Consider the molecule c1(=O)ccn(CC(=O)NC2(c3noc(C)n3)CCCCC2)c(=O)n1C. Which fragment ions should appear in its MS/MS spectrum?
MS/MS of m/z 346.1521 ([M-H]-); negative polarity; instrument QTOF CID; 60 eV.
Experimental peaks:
83.026 100 C3H3N2O-
125.036 30 C5H5N2O2-
134.072 18 C7H8N3-
162.104 3 C9H12N3-
